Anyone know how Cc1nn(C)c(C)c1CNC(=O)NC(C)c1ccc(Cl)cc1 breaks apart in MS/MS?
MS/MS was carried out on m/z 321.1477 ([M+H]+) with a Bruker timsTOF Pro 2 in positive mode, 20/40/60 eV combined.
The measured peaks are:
major, over 30% at m/z 111.093 [C6H11N2+],123.092 [C7H11N2+],166.099,321.148 [C16H22ClN4O+].
minor, up to 5% at m/z 109.077 [C6H9N2+],139.032 [C8H8Cl+].
Collision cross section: 171.2
